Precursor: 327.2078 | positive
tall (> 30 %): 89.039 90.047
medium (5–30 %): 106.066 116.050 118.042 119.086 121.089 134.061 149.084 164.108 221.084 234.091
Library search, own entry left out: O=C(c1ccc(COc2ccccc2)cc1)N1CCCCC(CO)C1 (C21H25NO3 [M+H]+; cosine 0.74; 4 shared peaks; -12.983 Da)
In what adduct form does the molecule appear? [M+H]+
Formula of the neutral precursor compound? C20H26N2O2
Which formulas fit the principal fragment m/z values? 164.108 C10H14NO+; 149.084 C9H11NO+; 134.061 C8H8NO+; 121.089 C8H11N+; 119.086 C9H11+; 118.042 C8H6O+; 90.047 C7H6+; 89.039 C7H5+
Best-matching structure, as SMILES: CN(C)Cc1ccc(C(=O)Nc2cc(C(C)(C)C)ccc2O)cc1
MS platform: Bruker timsTOF Pro 2
CE: 60 eV
Collision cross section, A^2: 200.8
